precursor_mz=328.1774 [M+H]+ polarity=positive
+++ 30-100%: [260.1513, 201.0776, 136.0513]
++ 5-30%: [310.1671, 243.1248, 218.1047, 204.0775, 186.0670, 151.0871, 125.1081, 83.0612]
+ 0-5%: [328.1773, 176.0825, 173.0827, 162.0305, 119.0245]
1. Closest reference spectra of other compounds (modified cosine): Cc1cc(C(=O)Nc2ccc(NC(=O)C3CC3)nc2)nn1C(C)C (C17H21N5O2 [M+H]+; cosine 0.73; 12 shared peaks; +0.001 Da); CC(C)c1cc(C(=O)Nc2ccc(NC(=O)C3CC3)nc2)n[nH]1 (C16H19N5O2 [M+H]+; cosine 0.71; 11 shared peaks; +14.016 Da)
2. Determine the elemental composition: C17H21N5O2
3. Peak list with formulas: 260.1513 C13H18N5O+, 201.0776 C10H9N4O+, 136.0513 C6H6N3O+
4. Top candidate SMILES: c1nc(NC(=O)C2CC2)ccc1NC(=O)c1cc(C(C)C)nn1C
5. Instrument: Bruker timsTOF Pro 2
6. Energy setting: 40 eV
7. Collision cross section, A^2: 192.8
